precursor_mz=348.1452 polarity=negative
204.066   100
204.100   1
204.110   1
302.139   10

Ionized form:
[M+HCOO]-
What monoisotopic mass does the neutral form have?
303.1471
Possible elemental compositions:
C17H21NO4 (-0.2 ppm), C10H21N7O2S (-2.5 ppm), C12H24F3NO2S (-3.3 ppm), C14H22FNO5 (-4.0 ppm), C10H18F5N5 (-4.1 ppm); 14 CHNOPSFCl formulas within 5 ppm
Which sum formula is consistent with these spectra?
C17H21NO4
Best-matching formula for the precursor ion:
C18H22NO6-
Interpreted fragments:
302.139 C17H20NO4-
What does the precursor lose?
CH2O2 (formic acid from the adduct) to 302.139
Elucidated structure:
COc1ccc(NC(=O)C2CC(=O)OC23CCCCC3)cc1
MS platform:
Orbitrap ID-X
Which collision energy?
20% (normalized)
